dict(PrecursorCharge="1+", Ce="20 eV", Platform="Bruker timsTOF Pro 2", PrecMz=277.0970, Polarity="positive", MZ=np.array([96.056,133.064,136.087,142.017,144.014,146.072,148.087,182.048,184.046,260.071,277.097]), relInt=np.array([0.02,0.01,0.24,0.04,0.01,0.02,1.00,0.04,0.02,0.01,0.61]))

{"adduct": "[M+H]+", "neutral_mass": "276.0890", "precursor_ion": "C12H14ClN6+", "fragments": "182.048 C8H9ClN3+, 148.087 C8H10N3+, 142.017 C5H5ClN3+, 136.087 C7H10N3+", "formula": "C12H13ClN6", "rdbe": "9", "groups": "pyrrolidine, pyrimidine, aryl chloride", "smiles": "Nc1ccc(C2CCCN2c2ncc(Cl)cn2)nn1"}
